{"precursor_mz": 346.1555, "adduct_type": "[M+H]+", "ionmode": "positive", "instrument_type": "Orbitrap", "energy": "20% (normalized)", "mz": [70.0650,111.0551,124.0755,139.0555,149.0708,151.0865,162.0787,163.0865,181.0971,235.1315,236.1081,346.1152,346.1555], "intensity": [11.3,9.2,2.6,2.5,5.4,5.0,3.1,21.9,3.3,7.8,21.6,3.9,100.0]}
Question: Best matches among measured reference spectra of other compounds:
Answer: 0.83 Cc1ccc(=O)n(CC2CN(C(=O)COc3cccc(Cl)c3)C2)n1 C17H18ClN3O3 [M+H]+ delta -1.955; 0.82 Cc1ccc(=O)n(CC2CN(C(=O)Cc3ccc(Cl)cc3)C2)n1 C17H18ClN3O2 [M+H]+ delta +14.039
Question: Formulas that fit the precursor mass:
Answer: C15H25Cl2N5 (-1.4 ppm), C18H20FN3O3 (-1.9 ppm), C13H29ClFN3S2 (+2.0 ppm); 31 CHNOPSFCl formulas within 5 ppm
Question: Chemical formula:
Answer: C18H20FN3O3
Question: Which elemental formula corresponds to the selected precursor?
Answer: C18H21FN3O3+
Question: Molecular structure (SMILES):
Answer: Cc1ccc(=O)n(CC2CN(C(=O)C(C)Oc3ccccc3F)C2)n1
